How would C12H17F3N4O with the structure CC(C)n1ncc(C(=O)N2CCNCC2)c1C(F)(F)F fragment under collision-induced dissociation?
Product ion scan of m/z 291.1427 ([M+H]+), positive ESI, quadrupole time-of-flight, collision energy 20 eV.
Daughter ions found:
163.012 (19) "C5H2F3N2O+"
205.059 (100) "C8H8F3N2O+"
248.102 (2) "C10H13F3N3O+"
271.138 (44) "C12H17F2N4O+"
291.144 (35) "C12H18F3N4O+"
